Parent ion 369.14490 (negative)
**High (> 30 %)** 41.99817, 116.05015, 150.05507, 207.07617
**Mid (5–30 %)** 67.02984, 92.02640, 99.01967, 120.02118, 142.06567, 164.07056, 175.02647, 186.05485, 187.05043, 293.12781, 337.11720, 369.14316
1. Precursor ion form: [M-H]-
2. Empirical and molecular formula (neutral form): C20H22N2O5
3. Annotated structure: c1cc(C(=O)NCC(=O)NC(Cc2ccccc2)C(=O)OC)ccc1OC
4. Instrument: Orbitrap ID-X, MSn scans merged into one pseudo-MS2
5. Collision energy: stepped or merged NCE 15/20/40/60
